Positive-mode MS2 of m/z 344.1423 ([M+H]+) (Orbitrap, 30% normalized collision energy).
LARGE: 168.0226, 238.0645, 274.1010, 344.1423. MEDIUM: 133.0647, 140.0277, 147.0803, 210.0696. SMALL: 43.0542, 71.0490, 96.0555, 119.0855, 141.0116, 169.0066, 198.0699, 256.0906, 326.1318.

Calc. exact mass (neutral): 343.1354
Suggest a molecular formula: C18H21N3O2S
Determine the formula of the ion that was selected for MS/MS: C18H22N3O2S+
Main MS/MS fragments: 326.1318 C18H20N3OS+; 274.1010 C14H16N3OS+; 238.0645 C10H12N3O2S+; 210.0696 C9H12N3OS+; 168.0226 C6H6N3OS+; 147.0803 C10H11O+; 140.0277 C5H6N3S+; 133.0647 C9H9O+
Losses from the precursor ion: H2O (water) to 326.1318
Structure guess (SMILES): Cc1ccc(C(=O)CSc2ccc(NC(=O)C(C)C)nn2)c(C)c1
